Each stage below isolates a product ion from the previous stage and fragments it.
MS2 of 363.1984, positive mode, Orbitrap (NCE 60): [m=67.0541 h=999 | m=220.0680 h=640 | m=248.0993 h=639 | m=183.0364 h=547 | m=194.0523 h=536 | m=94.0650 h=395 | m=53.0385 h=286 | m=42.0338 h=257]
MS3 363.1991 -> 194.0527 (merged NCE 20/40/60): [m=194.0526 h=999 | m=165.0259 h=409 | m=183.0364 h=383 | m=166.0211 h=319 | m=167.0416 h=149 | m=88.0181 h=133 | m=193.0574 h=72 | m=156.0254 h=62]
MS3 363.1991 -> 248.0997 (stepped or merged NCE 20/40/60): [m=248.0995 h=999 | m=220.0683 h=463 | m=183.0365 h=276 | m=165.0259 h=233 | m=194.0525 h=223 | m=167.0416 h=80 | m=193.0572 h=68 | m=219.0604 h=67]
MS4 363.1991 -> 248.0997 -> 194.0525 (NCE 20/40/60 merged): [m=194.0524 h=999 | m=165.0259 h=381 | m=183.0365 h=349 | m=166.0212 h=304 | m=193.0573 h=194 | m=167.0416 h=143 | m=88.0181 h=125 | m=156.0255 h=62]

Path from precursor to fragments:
C19H25F2N4O+ -(C10H19NO)-> C9H6F2N3+
C19H25F2N4O+ -(C6H13NO)-> C13H12F2N3+ -(C4H6)-> C9H6F2N3+
1. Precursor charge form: [M+H]+
2. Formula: C19H24F2N4O
3. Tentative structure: CCCC(C)NC(=O)C1CCCN(c2cnc3cc(F)c(F)cc3n2)C1
